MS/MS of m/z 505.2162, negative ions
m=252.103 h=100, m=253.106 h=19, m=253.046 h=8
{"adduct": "[2M-H]-", "neutral_mass": "253.1114", "formula": "C13H16FNO3", "instrument": "Bruker timsTOF Pro 2", "collision_energy": "20 eV", "ccs": "204.3"}
